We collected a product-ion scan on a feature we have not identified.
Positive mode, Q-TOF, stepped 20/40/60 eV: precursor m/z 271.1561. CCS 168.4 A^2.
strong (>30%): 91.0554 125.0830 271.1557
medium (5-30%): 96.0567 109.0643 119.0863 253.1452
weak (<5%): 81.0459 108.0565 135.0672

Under [M+H]+, neutral M equals 271.1561 - 1.0073 = 270.1488 Da.
Note: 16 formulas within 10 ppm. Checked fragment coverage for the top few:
C12H19FN4O2 -1.4 ppm, 100%
C15H18N4O +2.8 ppm, 100%
C13H23N2O2P -3.3 ppm, 100%
Parsimony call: C15H18N4O (+2.8 ppm, RDBE 9) beats C12H19FN4O2, which covers the fragments equally but needs more heteroatom kinds.
Annotated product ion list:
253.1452 C15H17N4+, loss of water (H2O)
125.0830 C5H9N4+, loss of C10H10O
119.0863 C9H11+, loss of C6H8N4O
96.0567 C4H6N3+, loss of C11H13NO
91.0554 C7H7+, loss of C8H12N4O; benzyl/tropylium
Which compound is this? N-[(4-aminopyrimidin-2-yl)methyl]-2-phenylbutanamide, C15H18N4O, SMILES CCC(C(=O)NCc1nccc(N)n1)c1ccccc1.
